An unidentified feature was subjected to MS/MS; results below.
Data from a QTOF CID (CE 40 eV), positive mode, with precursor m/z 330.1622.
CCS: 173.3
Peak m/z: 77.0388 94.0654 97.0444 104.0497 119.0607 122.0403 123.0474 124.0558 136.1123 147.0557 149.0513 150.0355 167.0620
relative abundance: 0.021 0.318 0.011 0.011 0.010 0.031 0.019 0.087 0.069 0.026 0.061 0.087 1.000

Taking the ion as [M+H]+, the neutral mass is 330.1622 - 1.0073 = 329.1549 Da.
Entry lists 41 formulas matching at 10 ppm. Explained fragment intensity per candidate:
C15H21F2N3O3 -0.5 ppm, 100%
C16H25FNO3P -2.1 ppm, 100%
C18H20FN3O2 +2.9 ppm, 100%
C11H17F2N9O +7.6 ppm, 100%
Spectrum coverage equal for C18H20FN3O2 and C15H21F2N3O3. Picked C18H20FN3O2, +2.9 ppm, RDBE 10.
Candidate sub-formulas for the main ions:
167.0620 C8H8FN2O+, loss of C10H13NO
150.0355 C8H5FNO+, loss of C10H16N2O
136.1123 C9H14N+, loss of C9H7FN2O2
124.0558 C7H7FN+, loss of C11H14N2O2
94.0654 C6H8N+, loss of C12H13FN2O2
Hit: 2-fluoro-5-({[phenyl(propan-2-yl)carbamoyl]methyl}amino)benzamide, C18H20FN3O2, CC(C)N(C(=O)CNc1ccc(F)c(C(N)=O)c1)c1ccccc1
